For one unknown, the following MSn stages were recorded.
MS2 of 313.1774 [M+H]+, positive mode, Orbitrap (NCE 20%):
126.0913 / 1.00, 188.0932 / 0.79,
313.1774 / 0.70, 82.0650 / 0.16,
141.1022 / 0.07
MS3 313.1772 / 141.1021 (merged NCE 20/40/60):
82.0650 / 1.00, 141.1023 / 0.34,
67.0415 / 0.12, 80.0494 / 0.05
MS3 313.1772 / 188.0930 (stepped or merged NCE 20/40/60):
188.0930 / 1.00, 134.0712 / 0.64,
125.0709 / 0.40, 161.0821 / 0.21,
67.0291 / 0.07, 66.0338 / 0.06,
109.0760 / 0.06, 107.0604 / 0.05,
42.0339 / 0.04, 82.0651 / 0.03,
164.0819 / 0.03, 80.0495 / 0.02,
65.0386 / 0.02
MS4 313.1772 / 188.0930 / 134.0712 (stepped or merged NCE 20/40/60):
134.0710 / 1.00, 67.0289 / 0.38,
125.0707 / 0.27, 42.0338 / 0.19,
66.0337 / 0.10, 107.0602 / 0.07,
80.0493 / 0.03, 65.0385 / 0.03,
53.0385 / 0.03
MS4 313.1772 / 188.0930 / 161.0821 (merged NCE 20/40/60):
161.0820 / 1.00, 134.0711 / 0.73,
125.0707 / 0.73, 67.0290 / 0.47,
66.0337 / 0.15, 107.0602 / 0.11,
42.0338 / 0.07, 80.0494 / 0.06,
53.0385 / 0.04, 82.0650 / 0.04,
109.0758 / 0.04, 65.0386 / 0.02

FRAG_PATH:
C16H21N6O+, minus C7H11NO gives C9H10N5+, minus C2H2N2 gives C7H8N3+
C16H21N6O+, minus C7H11NO gives C9H10N5+, minus CHN gives C8H9N4+
Formula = C16H20N6O
Smiles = Cc1cc(C)n2ncc(-c3noc(CCC4CCNC4)n3)c2n1
